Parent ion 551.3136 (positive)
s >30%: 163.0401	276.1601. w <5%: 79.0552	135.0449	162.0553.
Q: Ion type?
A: [2M+H]+
Q: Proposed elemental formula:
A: C16H21NO3
Q: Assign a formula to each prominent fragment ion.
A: 276.1601 C16H22NO3+; 163.0401 C9H7O3+; 162.0553 C9H8NO2+
Q: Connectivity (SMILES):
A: CC(C)CC1(NC(=O)c2cccc(CC(=O)O)c2)CC1
Q: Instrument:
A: Bruker timsTOF Pro 2
Q: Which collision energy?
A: 40 eV
Q: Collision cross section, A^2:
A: 231.9
